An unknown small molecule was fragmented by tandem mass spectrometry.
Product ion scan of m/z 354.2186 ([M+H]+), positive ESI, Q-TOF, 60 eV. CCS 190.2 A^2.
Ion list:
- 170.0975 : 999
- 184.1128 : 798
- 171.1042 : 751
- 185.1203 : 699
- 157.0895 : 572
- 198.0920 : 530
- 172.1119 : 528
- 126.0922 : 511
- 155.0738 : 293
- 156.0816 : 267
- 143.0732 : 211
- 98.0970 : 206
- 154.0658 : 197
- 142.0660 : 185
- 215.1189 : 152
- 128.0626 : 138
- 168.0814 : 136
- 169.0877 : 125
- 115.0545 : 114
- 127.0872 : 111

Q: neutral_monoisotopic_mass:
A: 353.2103
Q: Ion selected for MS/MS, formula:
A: C21H28N3O2+
Q: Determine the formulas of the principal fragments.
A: 171.1042 C12H13N+; 170.0975 C12H12N+; 157.0895 C11H11N+
Q: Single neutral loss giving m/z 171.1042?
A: C9H15N2O2
Q: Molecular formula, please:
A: C21H27N3O2
Q: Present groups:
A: amide; tertiary amine; benzene ring; pyridine; morpholine; pyrrolidine
Q: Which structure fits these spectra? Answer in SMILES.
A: CCc1nc2ccccc2c(C(=O)N2CCC(N3CCOCC3)C2)c1C
